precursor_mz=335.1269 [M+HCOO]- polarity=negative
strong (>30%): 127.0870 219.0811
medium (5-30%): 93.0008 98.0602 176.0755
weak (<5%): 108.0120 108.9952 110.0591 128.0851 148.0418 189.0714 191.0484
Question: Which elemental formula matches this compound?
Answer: C12H22N2O4S
Question: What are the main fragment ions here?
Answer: 219.0811 C8H15N2O3S-; 176.0755 C7H14NO2S-; 127.0870 C6H11N2O-; 98.0602 C5H8NO-; 93.0008 C2H5O2S-
Question: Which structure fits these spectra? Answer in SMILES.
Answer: CCS(=O)(=O)N1CCCC(C(=O)NC2CC(O)C2)C1
Question: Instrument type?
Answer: Bruker timsTOF Pro 2
Question: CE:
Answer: 40 eV
Question: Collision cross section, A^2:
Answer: 175.0
